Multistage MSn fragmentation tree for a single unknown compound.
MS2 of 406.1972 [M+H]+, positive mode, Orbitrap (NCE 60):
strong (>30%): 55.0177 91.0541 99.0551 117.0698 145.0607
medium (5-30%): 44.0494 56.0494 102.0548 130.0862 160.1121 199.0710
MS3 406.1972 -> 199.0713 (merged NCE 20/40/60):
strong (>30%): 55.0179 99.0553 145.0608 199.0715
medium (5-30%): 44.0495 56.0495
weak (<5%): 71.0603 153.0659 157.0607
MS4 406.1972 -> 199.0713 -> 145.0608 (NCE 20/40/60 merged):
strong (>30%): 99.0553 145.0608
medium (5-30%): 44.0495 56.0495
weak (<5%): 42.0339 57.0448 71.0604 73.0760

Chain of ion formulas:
C20H28N3O6+ -(C12H17NO2)-> C8H11N2O4+ -(C3H2O)-> C5H9N2O3+
formula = C20H27N3O6
name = imidapril
smiles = CCOC(=O)C(CCc1ccccc1)NC(C)C(=O)N1C(=O)N(C)CC1C(=O)O
